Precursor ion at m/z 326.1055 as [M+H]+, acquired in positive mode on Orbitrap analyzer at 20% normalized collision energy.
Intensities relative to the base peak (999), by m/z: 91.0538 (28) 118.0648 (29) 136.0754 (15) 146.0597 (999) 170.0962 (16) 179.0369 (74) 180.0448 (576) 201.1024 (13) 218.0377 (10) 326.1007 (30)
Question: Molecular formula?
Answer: C18H16ClN3O
Question: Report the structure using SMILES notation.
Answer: c1cc(C2=NN(C(C#N)c3ccccc3OC)CC2)ccc1Cl
Question: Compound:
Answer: [3-(4-chlorophenyl)-4,5-dihydro-1H-pyrazol-1-yl](2-methoxyphenyl)acetonitrile
